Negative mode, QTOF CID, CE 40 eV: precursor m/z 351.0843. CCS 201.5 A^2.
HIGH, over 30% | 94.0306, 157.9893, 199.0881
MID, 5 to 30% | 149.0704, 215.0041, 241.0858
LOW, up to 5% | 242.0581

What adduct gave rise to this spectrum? [M-H]-. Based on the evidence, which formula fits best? C16H20N2O3S2. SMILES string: CCNS(=O)(=O)C1CCN(C(=O)Cc2csc3ccccc23)C1.
